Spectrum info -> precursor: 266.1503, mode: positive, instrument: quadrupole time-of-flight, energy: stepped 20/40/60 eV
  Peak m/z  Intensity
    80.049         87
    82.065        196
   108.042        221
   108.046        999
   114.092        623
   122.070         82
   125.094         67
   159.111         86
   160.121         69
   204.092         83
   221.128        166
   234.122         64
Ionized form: [M+H]+. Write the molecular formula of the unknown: C13H19N3O3. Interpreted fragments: 221.128 C12H17N2O2+, 114.092 C6H12NO+, 108.046 C6H6NO+, 82.065 C5H8N+, 80.049 C5H6N+. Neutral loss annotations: CH3NO (formamide (or NH3 + CO)) to 221.128. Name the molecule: 2-(methoxymethyl)-1-(2-methyl-1H-pyrrole-3-carbonyl)pyrrolidine-2-carboxamide. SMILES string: COCC1(C(N)=O)CCCN1C(=O)c1cc[nH]c1C.
